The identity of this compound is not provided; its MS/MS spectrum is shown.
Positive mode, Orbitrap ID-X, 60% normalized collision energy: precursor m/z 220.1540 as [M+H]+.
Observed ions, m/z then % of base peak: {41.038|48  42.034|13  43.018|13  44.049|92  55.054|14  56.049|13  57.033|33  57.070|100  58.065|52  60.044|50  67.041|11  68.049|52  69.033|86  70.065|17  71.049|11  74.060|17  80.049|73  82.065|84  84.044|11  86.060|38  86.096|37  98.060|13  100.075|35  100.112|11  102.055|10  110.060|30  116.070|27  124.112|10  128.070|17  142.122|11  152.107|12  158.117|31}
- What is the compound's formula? C10H21NO4
- Propose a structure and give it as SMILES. CCCCN1CC(O)C(O)C(O)C1CO
- Best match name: Miglustat
